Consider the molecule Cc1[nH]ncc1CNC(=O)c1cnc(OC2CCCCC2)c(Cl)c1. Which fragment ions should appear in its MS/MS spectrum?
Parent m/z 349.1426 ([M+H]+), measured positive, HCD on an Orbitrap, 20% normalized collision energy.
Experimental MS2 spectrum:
MAJOR, > 30 % at m/z 95.0602 [C5H7N2+] 267.0642 [C11H12ClN4O2+].
MODERATE, 5–30 % at m/z 83.0602 [C4H7N2+] 349.1420 [C17H22ClN4O2+].
MINOR, ≤ 5 % at m/z 185.0112 [C7H6ClN2O2+].
